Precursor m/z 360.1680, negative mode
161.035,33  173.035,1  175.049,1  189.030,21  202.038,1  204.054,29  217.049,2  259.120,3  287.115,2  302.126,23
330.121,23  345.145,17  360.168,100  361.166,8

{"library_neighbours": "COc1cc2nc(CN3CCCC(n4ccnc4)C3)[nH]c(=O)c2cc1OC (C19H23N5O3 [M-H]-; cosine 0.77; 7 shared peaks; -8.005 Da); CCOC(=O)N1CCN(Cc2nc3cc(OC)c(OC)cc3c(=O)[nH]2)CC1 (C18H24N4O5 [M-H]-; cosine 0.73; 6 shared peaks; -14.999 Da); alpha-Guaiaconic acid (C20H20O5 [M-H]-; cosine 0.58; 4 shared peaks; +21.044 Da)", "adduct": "[M-H]-", "neutral_mass": "361.1750", "formula": "C17H23N5O4", "smiles": "O(C)c1cc2nc(CN3CCN(CC(N)=O)CC3)[nH]c(=O)c2cc1OC", "name": "2-{4-[(6,7-dimethoxy-4-oxo-3,4-dihydroquinazolin-2-yl)methyl]piperazin-1-yl}acetamide", "instrument": "Bruker timsTOF Pro 2", "collision_energy": "20/40/60 eV combined", "ccs": "194.5"}
